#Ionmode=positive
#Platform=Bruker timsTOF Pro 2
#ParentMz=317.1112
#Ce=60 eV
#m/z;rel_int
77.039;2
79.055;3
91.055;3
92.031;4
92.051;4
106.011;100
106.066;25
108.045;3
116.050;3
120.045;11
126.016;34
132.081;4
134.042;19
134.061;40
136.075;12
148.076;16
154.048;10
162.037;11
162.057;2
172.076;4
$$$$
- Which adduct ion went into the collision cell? [M+H]+
- Formulas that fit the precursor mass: C14H15F3N2O3 (+1.4 ppm), C10H22FN2O4PS (+5.5 ppm), C22H17Cl (+6.5 ppm), C7H18F2N8S2 (-7.8 ppm); 61 CHNOPSFCl formulas within 10 ppm
- What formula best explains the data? C14H15F3N2O3
- Can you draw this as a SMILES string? O=C(CCC(=O)N1CCOc2ccccc21)NCC(F)(F)F
